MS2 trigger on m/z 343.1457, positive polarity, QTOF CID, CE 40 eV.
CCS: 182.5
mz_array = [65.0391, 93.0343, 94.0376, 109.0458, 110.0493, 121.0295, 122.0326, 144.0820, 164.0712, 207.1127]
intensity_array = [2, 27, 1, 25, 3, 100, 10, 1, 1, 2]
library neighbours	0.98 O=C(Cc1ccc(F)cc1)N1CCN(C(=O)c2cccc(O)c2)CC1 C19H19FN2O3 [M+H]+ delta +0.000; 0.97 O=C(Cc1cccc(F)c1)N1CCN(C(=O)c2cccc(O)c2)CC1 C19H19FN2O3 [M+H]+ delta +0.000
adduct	[M+H]+
formula	C19H19FN2O3
precursor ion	C19H20FN2O3+
fragments	109.0458 C7H6F+
groups	amide, phenol, benzene ring, piperazine, aryl fluoride
smiles	N1(C(=O)Cc2ccccc2F)CCN(C(=O)c2cccc(O)c2)CC1
name	2-(2-fluorophenyl)-1-[4-(3-hydroxybenzoyl)piperazin-1-yl]ethan-1-one
